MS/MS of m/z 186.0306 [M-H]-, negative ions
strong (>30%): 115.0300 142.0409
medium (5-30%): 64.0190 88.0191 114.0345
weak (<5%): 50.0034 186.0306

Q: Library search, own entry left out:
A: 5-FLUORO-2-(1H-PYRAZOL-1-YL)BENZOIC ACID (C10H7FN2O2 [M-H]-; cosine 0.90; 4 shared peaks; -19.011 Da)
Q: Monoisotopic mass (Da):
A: 187.0382
Q: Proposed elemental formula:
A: C9H5N3O2
Q: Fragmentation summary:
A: 142.0409 C8H4N3-, 115.0300 C7H3N2-
Q: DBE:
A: 9
Q: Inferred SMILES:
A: N#Cc1ccn2ncc(C(=O)O)c2c1
Q: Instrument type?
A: Orbitrap ID-X, MSn scans merged into one pseudo-MS2
Q: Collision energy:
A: NCE 15/20/40/60 merged
